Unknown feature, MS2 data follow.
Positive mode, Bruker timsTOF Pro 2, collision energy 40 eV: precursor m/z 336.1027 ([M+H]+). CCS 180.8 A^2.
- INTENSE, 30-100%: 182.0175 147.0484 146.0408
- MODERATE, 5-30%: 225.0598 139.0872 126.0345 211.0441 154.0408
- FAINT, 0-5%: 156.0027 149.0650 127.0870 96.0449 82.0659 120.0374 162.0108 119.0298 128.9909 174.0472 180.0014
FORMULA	C15H15ClFN5O
NAME	{[1-(3-chloro-4-fluorophenyl)-1H-1,2,3-triazol-4-yl]methyl}(methyl)[(5-methyl-1,2-oxazol-3-yl)methyl]amine
SMILES	c1(CN(C)Cc2cc(C)on2)cn(-c2ccc(F)c(Cl)c2)nn1
